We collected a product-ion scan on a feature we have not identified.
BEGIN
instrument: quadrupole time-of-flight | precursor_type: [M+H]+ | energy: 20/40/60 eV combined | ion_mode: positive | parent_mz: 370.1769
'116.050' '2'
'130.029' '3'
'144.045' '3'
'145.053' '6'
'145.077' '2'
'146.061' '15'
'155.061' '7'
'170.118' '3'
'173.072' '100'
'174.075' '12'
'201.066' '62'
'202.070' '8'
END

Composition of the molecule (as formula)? C20H23N3O4. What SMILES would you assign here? Cc1nn(CC(=O)N2C(C(=O)O)CC3CCCCC32)c(=O)c2ccccc12. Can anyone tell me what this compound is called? 1-[2-(4-methyl-1-oxo-1,2-dihydrophthalazin-2-yl)acetyl]-octahydro-1H-indole-2-carboxylic acid.
